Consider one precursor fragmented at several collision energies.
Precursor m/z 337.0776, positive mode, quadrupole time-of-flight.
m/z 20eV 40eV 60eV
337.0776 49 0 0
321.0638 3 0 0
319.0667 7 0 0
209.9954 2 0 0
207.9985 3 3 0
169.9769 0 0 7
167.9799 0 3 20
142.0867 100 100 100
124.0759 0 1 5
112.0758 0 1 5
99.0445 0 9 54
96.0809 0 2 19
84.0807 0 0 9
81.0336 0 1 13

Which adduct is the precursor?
[M+H]+
Suggest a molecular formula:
C16H17ClN2O2S
Deduced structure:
O=C(O)C1CCN(Cc2nc(-c3cccc(Cl)c3)cs2)CC1
